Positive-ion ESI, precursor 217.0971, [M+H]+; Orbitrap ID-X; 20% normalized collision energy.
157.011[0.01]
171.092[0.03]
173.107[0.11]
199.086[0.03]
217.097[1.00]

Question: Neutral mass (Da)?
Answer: 216.0899
Question: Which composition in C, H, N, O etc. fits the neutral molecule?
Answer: C12H12N2O2
Question: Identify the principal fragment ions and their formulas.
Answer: 199.086 C12H11N2O+; 173.107 C11H13N2+
Question: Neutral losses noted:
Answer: H2O (water) to 199.086; CO2 (carbon dioxide) to 173.107
Question: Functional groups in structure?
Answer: carboxylic acid, benzene ring, pyrazole
Question: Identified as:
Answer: 5-methyl-1-(4-methylphenyl)-1H-pyrazole-4-carboxylic acid
Question: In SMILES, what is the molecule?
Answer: Cc1ccc(-n2ncc(C(=O)O)c2C)cc1
